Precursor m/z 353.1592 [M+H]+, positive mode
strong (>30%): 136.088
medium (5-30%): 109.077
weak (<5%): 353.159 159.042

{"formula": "C17H19F3N4O", "precursor_ion": "C17H20F3N4O+", "smiles": "CN(Cc1cccc(C(F)(F)F)c1)C(=O)C1NCCc2c1cnn2C", "instrument": "Bruker timsTOF Pro 2", "collision_energy": "20/40/60 eV combined", "ccs": "179.5"}
